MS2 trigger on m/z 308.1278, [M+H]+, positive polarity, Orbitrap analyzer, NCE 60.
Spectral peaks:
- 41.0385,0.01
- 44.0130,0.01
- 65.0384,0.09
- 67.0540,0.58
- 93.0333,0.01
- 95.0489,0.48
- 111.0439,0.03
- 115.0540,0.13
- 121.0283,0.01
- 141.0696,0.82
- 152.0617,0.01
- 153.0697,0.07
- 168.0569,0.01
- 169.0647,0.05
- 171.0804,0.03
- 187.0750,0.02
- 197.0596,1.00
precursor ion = C19H18NO3+
formula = C19H17NO3
groups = amide, benzene ring, furan
smiles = O=C(NCCc1ccoc1)c1ccc(Oc2ccccc2)cc1
